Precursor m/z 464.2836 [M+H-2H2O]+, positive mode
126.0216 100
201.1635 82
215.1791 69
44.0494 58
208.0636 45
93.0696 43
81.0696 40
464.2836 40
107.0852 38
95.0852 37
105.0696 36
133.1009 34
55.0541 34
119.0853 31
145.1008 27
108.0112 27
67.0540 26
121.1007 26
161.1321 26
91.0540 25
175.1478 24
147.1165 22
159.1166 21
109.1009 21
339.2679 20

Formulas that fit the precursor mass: C19H45N7O4S2 (0.0 ppm), C22H42ClN9S (+0.4 ppm), C26H45NO6S (+1.4 ppm), C22H45NO11 (-3.6 ppm), C25H46N3O3PS (-4.6 ppm); 54 CHNOPSFCl formulas within 5 ppm
MolecularFormula: C26H45NO6S
Q: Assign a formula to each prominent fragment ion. 215.1791 C16H23+; 208.0636 C7H14NO4S+; 201.1635 C15H21+; 126.0216 C2H8NO3S+; 107.0852 C8H11+; 93.0696 C7H9+; 81.0696 C6H9+; 44.0494 C2H6N+
RDBE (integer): 5
Molecule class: Bile acids, alcohols and derivatives
Natural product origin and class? Terpenoids / Steroids
Resolved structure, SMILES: CC(CCC(=O)NCCS(=O)(=O)O)C1CCC2C3C(O)CC4CC(O)CCC4(C)C3CCC12C
What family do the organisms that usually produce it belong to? Hominidae
Instrument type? Orbitrap ID-X, MSn scans merged into one pseudo-MS2
Which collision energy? NCE 20/30/40/60 merged
